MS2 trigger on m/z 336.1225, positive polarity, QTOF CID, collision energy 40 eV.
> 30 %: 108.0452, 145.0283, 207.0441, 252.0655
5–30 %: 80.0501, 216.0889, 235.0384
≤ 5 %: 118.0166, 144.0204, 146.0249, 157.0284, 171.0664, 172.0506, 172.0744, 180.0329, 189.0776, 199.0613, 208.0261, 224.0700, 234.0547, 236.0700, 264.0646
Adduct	[M+H]+
Precursor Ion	C15H19ClN5O2+
Fragments	252.0655 C10H11ClN5O+, 145.0283 C9H5O2+, 108.0452 C6H6NO+
Formula	C15H18ClN5O2
Rdbe	9
Smiles	Nc1ncnc(NCc2ccnc(OC3CCOCC3)c2)c1Cl
